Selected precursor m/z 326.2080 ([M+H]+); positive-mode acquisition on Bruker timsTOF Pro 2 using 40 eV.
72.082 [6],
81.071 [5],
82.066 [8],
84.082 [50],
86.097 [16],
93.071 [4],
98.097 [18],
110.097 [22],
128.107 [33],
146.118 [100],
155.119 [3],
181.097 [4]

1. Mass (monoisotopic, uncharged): 325.2002
2. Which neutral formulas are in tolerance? C16H27N3O4 (+1.7 ppm), C10H28N7O3P (+4.9 ppm), C13H31N3O4S (-8.6 ppm), C14H26F3N3O2 (+9.3 ppm), C11H25F2N7O2 (-9.4 ppm); 22 CHNOPSFCl formulas within 10 ppm
3. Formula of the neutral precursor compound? C16H27N3O4
4. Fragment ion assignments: 146.118 C7H16NO2+, 128.107 C7H14NO+, 110.097 C7H12N+, 98.097 C6H12N+, 86.097 C5H12N+, 84.082 C5H10N+, 82.066 C5H8N+, 72.082 C4H10N+
5. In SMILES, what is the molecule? Cc1noc(C)c1CCCNC(=O)N1CC(CO)OC(C)(C)C1
6. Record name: N-[3-(3,5-dimethyl-1,2-oxazol-4-yl)propyl]-6-(hydroxymethyl)-2,2-dimethylmorpholine-4-carboxamide
